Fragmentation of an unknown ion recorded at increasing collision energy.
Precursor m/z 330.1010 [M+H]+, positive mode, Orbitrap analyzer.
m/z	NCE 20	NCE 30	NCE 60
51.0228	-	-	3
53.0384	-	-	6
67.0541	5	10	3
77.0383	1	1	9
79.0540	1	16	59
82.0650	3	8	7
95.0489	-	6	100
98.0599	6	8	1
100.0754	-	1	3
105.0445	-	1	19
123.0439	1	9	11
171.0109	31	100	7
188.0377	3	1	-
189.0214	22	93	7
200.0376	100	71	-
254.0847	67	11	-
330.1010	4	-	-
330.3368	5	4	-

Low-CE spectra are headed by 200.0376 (C8H10NO3S+); high-CE spectra are headed by 95.0489 (C6H7O+).
- Label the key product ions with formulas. 254.0847 C12H16NO3S+, 200.0376 C8H10NO3S+, 189.0214 C7H9O4S+, 171.0109 C7H7O3S+, 123.0439 C7H7O2+, 95.0489 C6H7O+, 79.0540 C6H7+, 67.0541 C5H7+
- Formula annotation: C14H19NO6S
- SMILES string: COc1ccccc1S(=O)(=O)N1CCC(OCC(=O)O)CC1
